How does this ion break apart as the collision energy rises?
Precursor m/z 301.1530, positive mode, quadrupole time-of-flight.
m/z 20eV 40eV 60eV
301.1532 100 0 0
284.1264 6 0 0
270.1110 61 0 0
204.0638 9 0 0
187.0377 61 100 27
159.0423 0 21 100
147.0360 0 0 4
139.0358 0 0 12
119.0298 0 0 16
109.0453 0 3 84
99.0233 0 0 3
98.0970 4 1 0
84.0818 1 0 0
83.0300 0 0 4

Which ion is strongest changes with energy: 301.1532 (C15H20F3N2O+) at the low end, 159.0423 (C8H6F3+) at the high end.
- What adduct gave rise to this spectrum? [M+H]+
- Assign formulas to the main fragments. 270.1110 C14H15F3NO+; 187.0377 C9H6F3O+; 159.0423 C8H6F3+; 139.0358 C8H5F2+
- Which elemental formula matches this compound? C15H19F3N2O
- SMILES: Cc1ccc(C(=O)N(C)C2(CN)CCC2)cc1C(F)(F)F
- Compound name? N-[1-(aminomethyl)cyclobutyl]-N,4-dimethyl-3-(trifluoromethyl)benzamide
